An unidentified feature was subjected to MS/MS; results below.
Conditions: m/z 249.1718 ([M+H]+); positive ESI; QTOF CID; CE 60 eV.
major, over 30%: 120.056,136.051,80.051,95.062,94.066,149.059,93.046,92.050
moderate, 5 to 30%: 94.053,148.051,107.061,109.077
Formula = C13H20N4O
Smiles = Cn1cc(NC(=O)NC2CC2(C)C)c(C2CC2)n1
